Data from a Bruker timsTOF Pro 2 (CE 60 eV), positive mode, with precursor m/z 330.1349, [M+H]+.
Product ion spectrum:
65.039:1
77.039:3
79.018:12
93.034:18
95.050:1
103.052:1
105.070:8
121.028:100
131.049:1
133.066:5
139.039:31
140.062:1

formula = C18H19NO5
smiles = Cc1oc(CN(C)C(=O)C2COc3ccccc3C2)cc1C(=O)O
